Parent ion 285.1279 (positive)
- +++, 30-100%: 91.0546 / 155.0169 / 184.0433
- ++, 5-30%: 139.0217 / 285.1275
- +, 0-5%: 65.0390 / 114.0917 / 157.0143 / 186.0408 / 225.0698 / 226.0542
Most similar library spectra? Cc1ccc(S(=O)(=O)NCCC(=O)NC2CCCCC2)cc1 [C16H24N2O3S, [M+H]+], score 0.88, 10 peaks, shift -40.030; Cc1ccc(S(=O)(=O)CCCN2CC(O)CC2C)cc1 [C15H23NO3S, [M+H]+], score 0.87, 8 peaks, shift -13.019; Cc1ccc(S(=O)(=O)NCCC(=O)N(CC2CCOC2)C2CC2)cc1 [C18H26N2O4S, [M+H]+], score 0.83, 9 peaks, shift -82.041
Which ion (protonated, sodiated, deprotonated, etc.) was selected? [M+H]+
Formula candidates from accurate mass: C13H18ClFN4 (+0.8 ppm), C11H25O4PS (-1.7 ppm), C12H25ClO3S (-2.4 ppm), C13H20N2O3S (+4.1 ppm); 29 CHNOPSFCl formulas within 10 ppm
Formula: C13H20N2O3S
Which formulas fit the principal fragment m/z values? 226.0542 C10H12NO3S+, 184.0433 C8H10NO2S+, 155.0169 C7H7O2S+, 139.0217 C7H7OS+, 91.0546 C7H7+
Q: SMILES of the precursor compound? Cc1ccc(S(=O)(=O)NCCC(=O)NC(C)C)cc1
Which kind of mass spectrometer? Bruker timsTOF Pro 2
Energy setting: stepped 20/40/60 eV
CCS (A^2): 167.0
